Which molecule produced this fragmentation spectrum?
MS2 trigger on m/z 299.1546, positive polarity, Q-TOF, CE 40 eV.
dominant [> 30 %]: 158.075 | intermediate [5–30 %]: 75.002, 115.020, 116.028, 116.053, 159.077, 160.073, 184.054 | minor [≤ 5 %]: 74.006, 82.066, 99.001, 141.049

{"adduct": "[M+H]+", "neutral_mass": "298.1463", "formula": "C13H22N4O2S", "groups": "urea", "smiles": "CC(C)Cc1nnc(NC(=O)NC2(C)CCOCC2)s1"}
